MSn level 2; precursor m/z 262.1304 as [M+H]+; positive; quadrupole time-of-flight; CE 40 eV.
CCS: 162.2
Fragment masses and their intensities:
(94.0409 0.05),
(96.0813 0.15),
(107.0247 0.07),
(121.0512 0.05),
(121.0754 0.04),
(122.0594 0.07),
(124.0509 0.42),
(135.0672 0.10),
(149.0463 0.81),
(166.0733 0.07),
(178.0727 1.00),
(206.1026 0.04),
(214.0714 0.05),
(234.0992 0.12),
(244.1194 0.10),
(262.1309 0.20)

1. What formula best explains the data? C12H15N5O2
2. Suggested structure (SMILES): Cn1ncc2c(=O)[nH]c(N3CC(O)C4(CC4)C3)nc21
